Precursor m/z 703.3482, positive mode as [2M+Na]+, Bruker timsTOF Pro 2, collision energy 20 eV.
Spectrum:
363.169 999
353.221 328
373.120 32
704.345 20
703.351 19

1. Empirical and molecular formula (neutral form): C20H24N2O3
2. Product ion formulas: 363.169 C20H24N2NaO3+
